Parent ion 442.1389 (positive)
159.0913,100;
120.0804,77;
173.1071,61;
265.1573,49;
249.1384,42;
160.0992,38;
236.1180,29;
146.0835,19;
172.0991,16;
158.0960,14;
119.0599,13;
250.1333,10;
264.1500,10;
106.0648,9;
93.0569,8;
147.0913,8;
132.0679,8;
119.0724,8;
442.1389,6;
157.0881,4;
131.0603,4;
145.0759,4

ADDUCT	[M+H]+
FORMULA	C23H21F2N3O2S
FRAGMENTS	173.1071 C11H13N2+, 159.0913 C10H11N2+, 120.0804 C8H10N+
SMILES	CCn1c(CCc2ccccc2NS(=O)(=O)c2cc(F)ccc2F)nc2ccccc21
NAME	N-{2-[2-(1-ETHYL-1H-1,3-BENZODIAZOL-2-YL)ETHYL]PHENYL}-2,5-DIFLUOROBENZENE-1-SULFONAMIDE
INSTRUMENT	Orbitrap ID-X
COLLISION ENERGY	45% (normalized)
